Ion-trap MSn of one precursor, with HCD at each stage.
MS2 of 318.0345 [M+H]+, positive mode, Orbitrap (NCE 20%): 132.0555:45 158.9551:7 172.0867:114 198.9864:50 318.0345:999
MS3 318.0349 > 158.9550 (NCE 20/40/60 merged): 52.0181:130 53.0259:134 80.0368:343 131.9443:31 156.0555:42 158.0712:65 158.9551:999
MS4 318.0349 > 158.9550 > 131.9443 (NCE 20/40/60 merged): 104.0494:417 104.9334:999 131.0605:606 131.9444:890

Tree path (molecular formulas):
C13H13BrN5+ -(C9H9N3)-> C4H4BrN2+ -(CHN)-> C3H3BrN+
- What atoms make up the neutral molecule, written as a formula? C13H12BrN5
- Structural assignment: Brc1cnn(CC2CN(c3ccnc(C#N)c3)C2)c1
